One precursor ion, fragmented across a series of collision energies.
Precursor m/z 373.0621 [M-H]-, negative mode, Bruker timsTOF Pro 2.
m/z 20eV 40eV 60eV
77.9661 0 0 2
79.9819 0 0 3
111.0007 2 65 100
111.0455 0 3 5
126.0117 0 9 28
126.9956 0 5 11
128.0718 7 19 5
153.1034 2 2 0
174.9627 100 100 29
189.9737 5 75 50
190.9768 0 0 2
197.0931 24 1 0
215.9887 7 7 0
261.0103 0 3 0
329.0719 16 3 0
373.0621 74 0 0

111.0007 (C6H4Cl-) becomes the base peak at high energy, while 174.9627 (C6H4ClO2S-) holds that role at low energy.
Fragmentation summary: 329.0719 C14H18ClN2O3S-, 197.0931 C9H13N2O3-, 189.9737 C6H5ClNO2S-, 174.9627 C6H4ClO2S-, 128.0718 C6H10NO2-, 111.0007 C6H4Cl-
What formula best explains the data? C15H19ClN2O5S
Putative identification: 2-[2-(4-chlorobenzenesulfonamido)propanamido]hex-5-enoic acid
What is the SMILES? C=CCCC(NC(=O)C(C)NS(=O)(=O)c1ccc(Cl)cc1)C(=O)O
